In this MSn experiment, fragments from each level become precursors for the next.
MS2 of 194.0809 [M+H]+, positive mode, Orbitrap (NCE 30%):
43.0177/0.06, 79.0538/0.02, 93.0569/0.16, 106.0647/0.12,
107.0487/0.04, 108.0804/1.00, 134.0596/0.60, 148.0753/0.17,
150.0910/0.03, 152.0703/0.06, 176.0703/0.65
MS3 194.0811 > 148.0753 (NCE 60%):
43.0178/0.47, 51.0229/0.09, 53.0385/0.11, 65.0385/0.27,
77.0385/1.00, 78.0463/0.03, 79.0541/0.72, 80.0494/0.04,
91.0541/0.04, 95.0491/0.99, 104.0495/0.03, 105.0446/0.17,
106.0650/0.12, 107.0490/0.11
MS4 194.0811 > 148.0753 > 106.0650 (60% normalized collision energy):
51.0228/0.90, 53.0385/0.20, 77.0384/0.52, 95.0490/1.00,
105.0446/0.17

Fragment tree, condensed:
C10H12NO3+ -(CH2O2)-> C9H10NO+ -(C2H2O)-> C7H8N+
1. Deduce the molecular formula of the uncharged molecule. C10H11NO3
2. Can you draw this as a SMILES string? CC(=O)Nc1cccc(C(=O)O)c1C
3. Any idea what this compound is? 3-ACETAMIDO-2-METHYLBENZOIC ACID
